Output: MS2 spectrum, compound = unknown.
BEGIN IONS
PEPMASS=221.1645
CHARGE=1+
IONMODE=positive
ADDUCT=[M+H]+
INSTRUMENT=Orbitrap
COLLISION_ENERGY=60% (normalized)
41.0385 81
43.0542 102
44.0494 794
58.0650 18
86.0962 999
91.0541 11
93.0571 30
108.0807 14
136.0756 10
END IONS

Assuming [M+H]+, subtracting the adduct gives 221.1645 - 1.0073 = 220.1572 Da for the neutral.
At 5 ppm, C13H20N2O stands as the lone formula (error -1.5 ppm, RDBE 5).
Explained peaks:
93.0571 C6H7N+, loss of C7H14NO
86.0962 C5H12N+, loss of C8H9NO
44.0494 C2H6N+, loss of C11H15NO
43.0542 C3H7+, loss of C10H14N2O
41.0385 C3H5+, loss of C10H16N2O
Portions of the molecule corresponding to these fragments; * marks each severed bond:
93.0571 *Nc1ccccc1*
86.0962 *C(C)NCCC
Hit: prilocaine, C13H20N2O, CCCNC(C)C(=O)Nc1ccccc1C
What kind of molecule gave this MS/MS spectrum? Carboxylic acids and derivatives / Amino acids, peptides, and analogues
